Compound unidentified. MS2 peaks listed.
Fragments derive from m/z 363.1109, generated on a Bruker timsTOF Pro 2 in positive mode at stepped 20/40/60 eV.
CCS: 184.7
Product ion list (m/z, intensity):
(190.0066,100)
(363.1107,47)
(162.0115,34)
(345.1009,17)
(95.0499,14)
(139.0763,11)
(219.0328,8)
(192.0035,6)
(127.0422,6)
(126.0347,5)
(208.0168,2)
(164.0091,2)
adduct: [M+H]+
neutral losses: H2O (water) to 345.1009
formula: C18H19ClN2O4
smiles: O=C(NCC(C(=O)O)C1CCOCC1)c1ccc(Cl)c2cccnc12
